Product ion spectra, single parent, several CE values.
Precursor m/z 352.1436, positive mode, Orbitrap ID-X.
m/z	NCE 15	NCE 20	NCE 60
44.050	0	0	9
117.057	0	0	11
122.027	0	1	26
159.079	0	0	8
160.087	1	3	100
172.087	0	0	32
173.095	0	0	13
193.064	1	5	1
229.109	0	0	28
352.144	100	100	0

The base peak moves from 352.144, C15H22N5O3S+, at the lowest energy to 160.087, C9H10N3+, at the highest.
What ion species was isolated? [M+H]+
Main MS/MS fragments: 229.109 C12H13N4O+; 172.087 C10H10N3+; 160.087 C9H10N3+; 122.027 C3H8NO2S+
Formula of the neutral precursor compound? C15H21N5O3S
Give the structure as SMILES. Cc1cc(-c2ccncc2)nn1CCNC(=O)CN(C)S(C)(=O)=O
